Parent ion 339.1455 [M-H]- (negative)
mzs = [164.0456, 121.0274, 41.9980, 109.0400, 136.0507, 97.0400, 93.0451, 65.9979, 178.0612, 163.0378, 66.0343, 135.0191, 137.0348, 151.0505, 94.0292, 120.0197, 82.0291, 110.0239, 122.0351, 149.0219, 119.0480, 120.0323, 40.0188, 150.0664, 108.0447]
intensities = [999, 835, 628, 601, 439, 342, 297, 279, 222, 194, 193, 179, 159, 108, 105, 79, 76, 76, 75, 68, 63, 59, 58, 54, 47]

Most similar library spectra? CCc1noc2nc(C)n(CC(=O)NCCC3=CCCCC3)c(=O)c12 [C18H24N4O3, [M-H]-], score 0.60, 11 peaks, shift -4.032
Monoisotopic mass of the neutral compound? 340.1535
Neutral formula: C18H20N4O3
Fragmentation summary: 178.0612 C8H8N3O2-, 164.0456 C7H6N3O2-, 136.0507 C6H6N3O-, 121.0274 C5H3N3O-, 41.9980 CNO-
Informative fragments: 41.9980 = cyanate
Compound: 2-{3,6-DIMETHYL-4-OXO-4H,5H-[1,2]OXAZOLO[5,4-D]PYRIMIDIN-5-YL}-N-[2-(4-METHYLPHENYL)ETHYL]ACETAMIDE
Proposed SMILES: c1cc(C)ccc1CCNC(=O)Cn1c(C)nc2onc(C)c2c1=O
Instrument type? Orbitrap ID-X
Which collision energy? 60% (normalized)
